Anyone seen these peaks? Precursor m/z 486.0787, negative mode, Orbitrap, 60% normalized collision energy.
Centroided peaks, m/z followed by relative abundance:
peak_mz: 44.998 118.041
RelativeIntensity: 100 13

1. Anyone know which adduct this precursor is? [M+HCOO]-
2. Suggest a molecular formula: C20H20BrN5O2
3. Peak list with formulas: 118.041 C6H4N3-
4. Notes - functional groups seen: amide, benzene ring, aryl bromide
5. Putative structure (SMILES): C1CN(C(=O)c2noc3c2CCCC3)Cc2nnc(Cc3cccc(Br)c3)n21
